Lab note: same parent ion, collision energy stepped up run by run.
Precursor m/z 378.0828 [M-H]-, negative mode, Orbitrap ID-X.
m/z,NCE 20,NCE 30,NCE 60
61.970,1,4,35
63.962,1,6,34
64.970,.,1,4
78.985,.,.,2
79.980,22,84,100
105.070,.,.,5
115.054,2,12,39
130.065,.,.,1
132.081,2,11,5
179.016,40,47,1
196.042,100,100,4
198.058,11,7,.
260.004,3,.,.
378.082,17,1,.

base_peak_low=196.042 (C9H10NO2S-); base_peak_high=79.980 (H2NO2S-)
Q: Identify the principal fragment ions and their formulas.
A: 198.058 C9H12NO2S-, 196.042 C9H10NO2S-, 179.016 C9H7O2S-, 132.081 C9H10N-, 115.054 C9H7-, 79.980 H2NO2S-, 63.962 O2S-, 61.970 NOS-
Q: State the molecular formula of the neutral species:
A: C18H21NO4S2
Q: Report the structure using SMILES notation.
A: Cc1ccc(CCS(=O)(=O)NC2CS(=O)(=O)Cc3ccccc32)cc1
